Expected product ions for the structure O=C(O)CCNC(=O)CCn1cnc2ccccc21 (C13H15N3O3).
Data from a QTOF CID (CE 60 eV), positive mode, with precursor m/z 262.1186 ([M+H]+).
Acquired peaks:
MAJOR | 70.029 [C3H4NO+] / 84.045 [C4H6NO+] / 119.061 [C7H7N2+]
MODERATE | 77.040 [C6H5+] / 92.051 / 104.049 / 118.054 [C7H6N2+]
MINOR | 131.063 [C8H7N2+]
CCS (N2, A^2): 157.6
